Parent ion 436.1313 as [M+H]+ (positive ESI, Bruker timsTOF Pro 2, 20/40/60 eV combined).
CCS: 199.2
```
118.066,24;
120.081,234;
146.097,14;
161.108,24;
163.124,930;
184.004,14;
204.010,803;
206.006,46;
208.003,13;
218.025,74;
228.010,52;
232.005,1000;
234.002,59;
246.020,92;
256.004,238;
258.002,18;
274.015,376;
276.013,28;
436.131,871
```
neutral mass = 435.1228
formula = C21H20F3N3O2S
fragments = 274.015 C11H7F3NO2S+; 232.005 C9H5F3NOS+; 204.010 C8H5F3NS+
smiles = C(=O)(CC1Sc2ccc(C(F)(F)F)cc2NC1=O)N1CCN(c2ccccc2)CC1
